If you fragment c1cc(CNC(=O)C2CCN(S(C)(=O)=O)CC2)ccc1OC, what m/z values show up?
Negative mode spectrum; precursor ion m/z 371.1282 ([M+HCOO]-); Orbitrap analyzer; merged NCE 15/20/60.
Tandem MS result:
325.123:209 93.996:143 44.998:999
